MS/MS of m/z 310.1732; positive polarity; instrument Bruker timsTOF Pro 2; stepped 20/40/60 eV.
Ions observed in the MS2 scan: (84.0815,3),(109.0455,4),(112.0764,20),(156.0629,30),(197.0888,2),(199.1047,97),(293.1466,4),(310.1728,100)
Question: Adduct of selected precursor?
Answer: [M+H]+
Question: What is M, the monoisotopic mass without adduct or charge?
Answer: 309.1653
Question: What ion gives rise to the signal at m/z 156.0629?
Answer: C8H8F2N+
Question: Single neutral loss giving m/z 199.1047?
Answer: C6H9NO
Question: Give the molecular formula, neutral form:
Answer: C16H21F2N3O
Question: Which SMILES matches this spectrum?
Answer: NC1CCC(C(=O)N2CCN(c3cc(F)ccc3F)CC2)C1
